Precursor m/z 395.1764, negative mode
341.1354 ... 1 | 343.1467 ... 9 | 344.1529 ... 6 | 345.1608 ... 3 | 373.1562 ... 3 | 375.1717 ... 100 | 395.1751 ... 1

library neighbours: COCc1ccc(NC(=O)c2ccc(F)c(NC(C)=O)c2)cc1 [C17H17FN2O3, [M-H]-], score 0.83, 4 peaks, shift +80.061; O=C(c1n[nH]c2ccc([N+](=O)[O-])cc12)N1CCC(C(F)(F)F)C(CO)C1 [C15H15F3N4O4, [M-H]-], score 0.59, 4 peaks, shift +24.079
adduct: [M-H]-
formula: C23H25FN2O3
fragments: 375.1717 C23H23N2O3-; 344.1529 C22H20N2O2-; 343.1467 C19H20FN2O3-
groups: amide; lactam; methoxy; benzene ring; aryl fluoride
smiles: COC(C)(C(=O)Nc1ccc2c(c1)CCC(=O)N2CC1CC1)c1ccccc1F
name: N-[1-(cyclopropylmethyl)-2-oxo-1,2,3,4-tetrahydroquinolin-6-yl]-2-(2-fluorophenyl)-2-methoxypropanamide
instrument: Bruker timsTOF Pro 2
collision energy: 20 eV
ccs: 203.9
